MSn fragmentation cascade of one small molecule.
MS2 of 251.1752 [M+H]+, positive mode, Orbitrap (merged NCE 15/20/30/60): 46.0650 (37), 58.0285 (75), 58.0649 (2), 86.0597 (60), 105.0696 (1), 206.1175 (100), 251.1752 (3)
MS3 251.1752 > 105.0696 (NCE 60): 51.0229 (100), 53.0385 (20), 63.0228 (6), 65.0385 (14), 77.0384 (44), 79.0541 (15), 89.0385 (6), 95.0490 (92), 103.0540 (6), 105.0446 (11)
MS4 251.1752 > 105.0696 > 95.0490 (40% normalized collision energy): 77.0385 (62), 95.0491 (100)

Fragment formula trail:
C14H23N2O2+ -(C6H14N2O2)-> C8H9+
What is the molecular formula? C14H22N2O2
What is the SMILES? CCN(C)C(=O)Oc1cccc(C(C)N(C)C)c1
Can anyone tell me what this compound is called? rivastigmine
